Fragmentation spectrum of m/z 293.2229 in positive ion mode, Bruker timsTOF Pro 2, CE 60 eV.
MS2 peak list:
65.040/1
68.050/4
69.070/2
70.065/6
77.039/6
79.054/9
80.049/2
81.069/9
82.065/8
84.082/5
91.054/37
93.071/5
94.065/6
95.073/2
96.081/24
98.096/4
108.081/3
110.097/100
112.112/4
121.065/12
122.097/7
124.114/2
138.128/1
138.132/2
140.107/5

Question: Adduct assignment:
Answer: [M+H]+
Question: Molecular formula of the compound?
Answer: C17H28N2O2
Question: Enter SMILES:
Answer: Cc1ccccc1OCCCN1CCC(O)(CCN)CC1
Question: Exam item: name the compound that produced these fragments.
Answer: 4-(2-aminoethyl)-1-[3-(2-methylphenoxy)propyl]piperidin-4-ol
